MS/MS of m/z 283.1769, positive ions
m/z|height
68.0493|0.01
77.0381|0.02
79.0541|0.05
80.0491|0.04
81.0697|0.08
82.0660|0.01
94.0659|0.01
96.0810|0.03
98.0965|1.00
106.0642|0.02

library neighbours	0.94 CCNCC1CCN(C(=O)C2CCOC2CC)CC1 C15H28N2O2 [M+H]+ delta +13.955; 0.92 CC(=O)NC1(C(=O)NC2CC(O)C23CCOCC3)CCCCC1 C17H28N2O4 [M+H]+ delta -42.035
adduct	[M+H]+
candidate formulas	C13H22N4O3 (+1.5 ppm), C11H24F2N4S (+2.3 ppm), C8H23ClN8O (+4.6 ppm), C11H19FN8 (-7.3 ppm), C13H25ClF2N2 (+7.8 ppm); 10 CHNOPSFCl formulas within 10 ppm
formula	C13H22N4O3
rdbe	5
smiles	CCNC(=O)N1CCCCCC1c1noc(COC)n1
instrument	Bruker timsTOF Pro 2
collision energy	60 eV
ccs	163.8
